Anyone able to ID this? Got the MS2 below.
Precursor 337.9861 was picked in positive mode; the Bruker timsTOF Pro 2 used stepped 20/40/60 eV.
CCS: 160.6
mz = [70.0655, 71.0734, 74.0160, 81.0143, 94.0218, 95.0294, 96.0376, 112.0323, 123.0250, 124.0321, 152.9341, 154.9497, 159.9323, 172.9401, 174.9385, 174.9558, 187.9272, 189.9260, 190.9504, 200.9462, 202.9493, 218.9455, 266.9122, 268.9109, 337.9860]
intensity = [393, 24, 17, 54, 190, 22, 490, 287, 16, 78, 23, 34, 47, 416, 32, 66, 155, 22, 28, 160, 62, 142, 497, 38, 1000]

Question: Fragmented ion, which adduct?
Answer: [M+H]+
Question: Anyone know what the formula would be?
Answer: C11H13BrFNO3S
Question: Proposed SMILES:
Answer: COc1cc(Br)c(F)cc1S(=O)(=O)N1CCCC1
Question: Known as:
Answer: 1-(4-bromo-5-fluoro-2-methoxybenzenesulfonyl)pyrrolidine
